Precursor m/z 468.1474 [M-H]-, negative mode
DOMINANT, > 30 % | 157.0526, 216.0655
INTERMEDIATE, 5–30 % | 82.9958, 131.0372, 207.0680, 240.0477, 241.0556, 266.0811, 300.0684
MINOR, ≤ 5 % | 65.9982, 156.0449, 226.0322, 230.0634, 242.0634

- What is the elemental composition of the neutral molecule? C25H27NO6S
- For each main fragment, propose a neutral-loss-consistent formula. 266.0811 C16H12NO3-, 240.0477 C14H10NOS-, 82.9958 C4H3S-
- What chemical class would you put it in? Quinolines and derivatives / Phenylquinolines
- Molecular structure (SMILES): COC(=O)C1=C(C)NC2=C(C(=O)CC(c3cccs3)C2)C1c1ccc(OC)c(OC)c1OC
- Instrument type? Orbitrap ID-X, MSn scans merged into one pseudo-MS2
- CE: stepped or merged NCE 20/30/40/60
